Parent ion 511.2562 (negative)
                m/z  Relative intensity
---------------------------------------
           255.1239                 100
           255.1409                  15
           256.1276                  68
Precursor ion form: [2M-H]-. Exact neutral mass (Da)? 256.1324. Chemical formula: C14H16N4O. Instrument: Bruker timsTOF Pro 2. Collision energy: 20 eV. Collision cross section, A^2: 234.5.
